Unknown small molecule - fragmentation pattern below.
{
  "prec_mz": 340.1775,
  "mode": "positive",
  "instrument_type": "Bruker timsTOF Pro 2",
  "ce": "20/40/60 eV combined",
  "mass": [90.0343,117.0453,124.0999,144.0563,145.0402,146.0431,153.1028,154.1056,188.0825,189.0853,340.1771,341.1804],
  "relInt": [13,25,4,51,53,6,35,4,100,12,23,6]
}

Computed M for [M+H]+: 340.1775 - 1.0073 = 339.1702
Filtering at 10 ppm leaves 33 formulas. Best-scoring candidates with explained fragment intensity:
C15H22FN5O3 -1.3 ppm, 91%
C18H21N5O2 +2.1 ppm, 91%
C16H26N3O3P -2.8 ppm, 91%
Fragment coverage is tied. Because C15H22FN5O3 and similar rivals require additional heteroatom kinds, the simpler C18H21N5O2 is chosen (+2.1 ppm; RDBE 11).
The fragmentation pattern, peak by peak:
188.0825 C10H10N3O+, loss of C8H12N2O
153.1028 C8H13N2O+, loss of C10H9N3O
145.0402 C8H5N2O+, loss of C10H17N3O
144.0563 C8H6N3+, loss of C10H16N2O2
124.0999 C7H12N2+, loss of C11H10N3O2
117.0453 C7H5N2+, loss of C11H17N3O2
90.0343 C6H4N+, loss of C12H18N4O2
Which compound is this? 7-[3-(1,3,5-trimethyl-1H-pyrazol-4-yl)morpholine-4-carbonyl]-1H-indazole, C18H21N5O2, SMILES Cc1nn(C)c(C)c1C1COCCN1C(=O)c1cccc2cn[nH]c12.
